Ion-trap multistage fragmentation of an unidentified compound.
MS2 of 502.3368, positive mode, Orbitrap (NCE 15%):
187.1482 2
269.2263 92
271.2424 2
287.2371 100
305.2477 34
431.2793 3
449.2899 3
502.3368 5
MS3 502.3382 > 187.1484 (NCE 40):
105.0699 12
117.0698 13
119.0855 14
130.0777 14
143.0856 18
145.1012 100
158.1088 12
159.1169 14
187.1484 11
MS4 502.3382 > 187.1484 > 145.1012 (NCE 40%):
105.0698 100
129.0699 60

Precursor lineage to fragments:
C26H48NO8+ -(C12H29NO8)-> C14H19+ -(C3H6)-> C11H13+
- Which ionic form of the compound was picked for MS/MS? [M+NH4]+
- Based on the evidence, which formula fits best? C26H44O8
- Structure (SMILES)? C=C1C(OC2OC(CO)C(O)C(O)C2O)CC2C(C)(C)C(O)CCC2(C)C1CCC(C)=CCO
- Source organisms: Acanthospermum hispidum
